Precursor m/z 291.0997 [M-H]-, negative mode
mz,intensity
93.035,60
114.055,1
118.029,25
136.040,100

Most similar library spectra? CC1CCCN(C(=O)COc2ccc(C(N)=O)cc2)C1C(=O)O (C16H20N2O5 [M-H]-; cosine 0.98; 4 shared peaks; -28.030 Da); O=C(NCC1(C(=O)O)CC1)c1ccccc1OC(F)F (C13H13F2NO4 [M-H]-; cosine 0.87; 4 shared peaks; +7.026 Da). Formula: C14H16N2O5. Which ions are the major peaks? 136.040 C7H6NO2-, 118.029 C7H4NO-, 93.035 C6H5O-. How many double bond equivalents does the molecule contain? 8. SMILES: NC(=O)c1ccc(OCC(=O)N2CCCC2C(=O)O)cc1. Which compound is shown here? 1-[2-(4-carbamoylphenoxy)acetyl]pyrrolidine-2-carboxylic acid. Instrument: Bruker timsTOF Pro 2. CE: 40 eV. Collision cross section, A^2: 171.5.
